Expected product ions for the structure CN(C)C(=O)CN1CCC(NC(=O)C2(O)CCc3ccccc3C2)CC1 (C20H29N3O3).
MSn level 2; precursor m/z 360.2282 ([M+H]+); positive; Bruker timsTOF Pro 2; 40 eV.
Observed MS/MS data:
#ProductMz,int [%]
70.066,39
96.081,41
113.108,69
115.087,4
117.071,3
119.086,2
124.076,3
129.070,27
139.087,100
147.081,33
157.065,23
169.134,11
212.141,13
226.123,59
240.139,5
244.134,54
258.149,7
269.165,5
287.177,79
360.230,6
CCS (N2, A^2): 192.5
